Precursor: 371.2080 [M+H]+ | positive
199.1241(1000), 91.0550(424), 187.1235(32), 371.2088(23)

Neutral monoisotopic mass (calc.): 370.2005
Identify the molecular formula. C20H26N4O3
Major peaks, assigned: 199.1241 C13H15N2+; 187.1235 C12H15N2+; 91.0550 C7H7+
Proposed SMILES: CC(=O)N1CC(O)CC1C(=O)NCc1c(C)nn(Cc2ccccc2)c1C
Which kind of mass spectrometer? Bruker timsTOF Pro 2
CE: 20/40/60 eV combined
Collision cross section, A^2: 187.1
